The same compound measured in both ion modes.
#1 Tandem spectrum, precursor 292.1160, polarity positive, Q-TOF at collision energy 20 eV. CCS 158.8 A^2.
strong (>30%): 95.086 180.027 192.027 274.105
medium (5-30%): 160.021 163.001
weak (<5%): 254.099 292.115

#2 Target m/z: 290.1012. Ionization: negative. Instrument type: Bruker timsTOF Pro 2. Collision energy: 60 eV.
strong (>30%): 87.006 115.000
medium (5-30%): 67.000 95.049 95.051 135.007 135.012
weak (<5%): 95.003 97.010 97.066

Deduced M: 291.1087 from 292.1160 as [M+H]+, 291.1085 from 290.1012 as [M-H]-.
FORMULA: C13H16F3NO3
FRAGMENTS: from the [M+H]+ precursor, 274.105 C13H15F3NO2+; 192.027 C7H5F3NO2+; 180.027 C6H5F3NO2+; 163.001 C6H2F3O2+; 95.086 C7H11+
SMILES: O=C(NCC1CCCCC1O)c1ccoc1C(F)(F)F
